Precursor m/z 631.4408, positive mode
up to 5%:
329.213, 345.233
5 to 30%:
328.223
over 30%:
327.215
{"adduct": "[2M+Na]+", "neutral_mass": "304.2263", "formula": "C17H28N4O", "fragments": "327.215 C17H28N4NaO+", "instrument": "Bruker timsTOF Pro 2", "collision_energy": "40 eV", "ccs": "269.4"}
